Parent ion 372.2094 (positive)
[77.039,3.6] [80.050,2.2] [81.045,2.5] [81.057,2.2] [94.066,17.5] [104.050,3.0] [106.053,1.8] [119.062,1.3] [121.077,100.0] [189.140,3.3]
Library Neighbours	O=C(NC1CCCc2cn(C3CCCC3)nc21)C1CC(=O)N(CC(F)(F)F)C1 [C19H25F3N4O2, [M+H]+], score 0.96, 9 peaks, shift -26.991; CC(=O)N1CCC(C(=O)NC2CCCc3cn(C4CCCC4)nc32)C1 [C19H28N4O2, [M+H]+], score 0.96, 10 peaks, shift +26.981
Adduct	[M+H]+
Candidate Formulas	C20H31ClFNO2 (-1.6 ppm), C21H26FN3O2 (+3.3 ppm), C14H23F2N9O (+7.4 ppm), C19H25F4N3 (+9.9 ppm); 49 CHNOPSFCl formulas within 10 ppm
Formula	C21H26FN3O2
Diagnostic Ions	77.039 = phenyl
Groups	amide; methoxy; benzene ring; pyrazole; aryl fluoride
Name	N-(2-cyclopentyl-4,5,6,7-tetrahydro-2H-indazol-7-yl)-2-(3-fluoro-4-methoxyphenyl)acetamide
Smiles	COc1ccc(CC(=O)NC2CCCc3cn(C4CCCC4)nc32)cc1F
Instrument	Bruker timsTOF Pro 2
Collision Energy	60 eV
Ccs	192.0
